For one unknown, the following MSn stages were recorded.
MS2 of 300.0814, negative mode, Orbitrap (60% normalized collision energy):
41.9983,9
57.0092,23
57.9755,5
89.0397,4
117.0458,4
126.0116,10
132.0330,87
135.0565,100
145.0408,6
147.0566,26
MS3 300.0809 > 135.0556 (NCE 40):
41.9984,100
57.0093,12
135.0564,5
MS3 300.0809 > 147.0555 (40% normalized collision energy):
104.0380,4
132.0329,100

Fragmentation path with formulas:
C15H14N3O2S- -(C8H7NOS)-> C7H7N2O-
Which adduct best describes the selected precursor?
[M-H]-
Chemical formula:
C15H15N3O2S
Predicted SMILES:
COc1ccccc1NC(=S)NNC(=O)c1ccccc1
